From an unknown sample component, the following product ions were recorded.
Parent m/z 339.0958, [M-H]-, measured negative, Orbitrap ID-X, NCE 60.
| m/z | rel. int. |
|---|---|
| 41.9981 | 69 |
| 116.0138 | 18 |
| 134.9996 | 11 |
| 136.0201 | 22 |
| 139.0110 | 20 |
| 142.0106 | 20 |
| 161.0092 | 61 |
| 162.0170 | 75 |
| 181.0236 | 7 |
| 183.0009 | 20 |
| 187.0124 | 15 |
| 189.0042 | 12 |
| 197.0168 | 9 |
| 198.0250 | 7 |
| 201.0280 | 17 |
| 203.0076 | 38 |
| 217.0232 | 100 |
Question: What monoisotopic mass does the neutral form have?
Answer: 340.1035
Question: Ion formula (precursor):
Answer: C16H14F3N2O3-
Question: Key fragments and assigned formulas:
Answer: 217.0232 C8H4F3N2O2-; 162.0170 C6H3F3NO-; 41.9981 CNO-
Question: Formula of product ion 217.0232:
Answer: C8H4F3N2O2-
Question: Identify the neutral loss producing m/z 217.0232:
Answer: C8H10O
Question: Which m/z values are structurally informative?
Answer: 41.9981 = cyanate
Question: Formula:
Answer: C16H15F3N2O3
Question: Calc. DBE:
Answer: 9
Question: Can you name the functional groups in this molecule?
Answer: amide, alcohol, benzene ring, pyridine, trifluoromethyl
Question: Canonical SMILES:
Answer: CC(O)(CNC(=O)c1c[nH]c(=O)c(C(F)(F)F)c1)c1ccccc1
